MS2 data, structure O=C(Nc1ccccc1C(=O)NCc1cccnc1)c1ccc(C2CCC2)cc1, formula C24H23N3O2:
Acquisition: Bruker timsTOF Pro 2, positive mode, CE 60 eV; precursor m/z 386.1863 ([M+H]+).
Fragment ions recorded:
- DOMINANT [30-100%]: 131.0498 [C9H7O+]
- INTERMEDIATE [5-30%]: 250.0861 [C16H12NO2+]; 159.0810 [C11H11O+]; 146.0243 [C8H4NO2+]; 109.0766 [C6H9N2+]; 103.0548 [C8H7+]; 77.0390 [C6H5+]
- MINOR [0-5%]: 80.0499 [C5H6N+]
CCS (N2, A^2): 191.4
